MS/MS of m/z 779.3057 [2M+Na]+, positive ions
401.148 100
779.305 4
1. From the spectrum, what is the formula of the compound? C22H22N2O4
2. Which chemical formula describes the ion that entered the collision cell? C44H44N4NaO8+
3. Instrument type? Bruker timsTOF Pro 2
4. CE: 20 eV
5. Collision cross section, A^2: 282.9
